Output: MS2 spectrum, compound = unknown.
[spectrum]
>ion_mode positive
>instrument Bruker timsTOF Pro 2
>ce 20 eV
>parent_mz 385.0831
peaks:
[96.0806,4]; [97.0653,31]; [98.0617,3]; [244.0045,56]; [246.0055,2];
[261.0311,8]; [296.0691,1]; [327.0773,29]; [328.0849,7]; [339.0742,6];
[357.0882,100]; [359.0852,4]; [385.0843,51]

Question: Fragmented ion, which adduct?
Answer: [M+H-NH3]+
Question: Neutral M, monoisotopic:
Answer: 401.1021
Question: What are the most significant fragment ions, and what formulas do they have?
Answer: 357.0882 C16H16F3N2O2S+, 327.0773 C15H14F3N2OS+, 261.0311 C10H8F3N2OS+, 244.0045 C10H5F3NOS+, 97.0653 C6H9O+, 96.0806 C6H10N+
Question: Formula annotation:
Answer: C17H18F3N3O3S
Question: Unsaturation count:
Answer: 9
Question: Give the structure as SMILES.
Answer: Cc1c(C(=O)NCC2(C(N)=O)CCOCC2)sc2nc(C(F)(F)F)ccc12
